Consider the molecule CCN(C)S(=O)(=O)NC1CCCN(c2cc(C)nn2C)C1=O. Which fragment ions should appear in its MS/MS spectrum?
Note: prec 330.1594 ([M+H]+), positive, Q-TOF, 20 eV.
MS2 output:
330.1601 958 C13H24N5O3S+
273.0834 62
271.0867 999 C10H15N4O3S+
208.1320 53
207.1244 61 C10H15N4O+
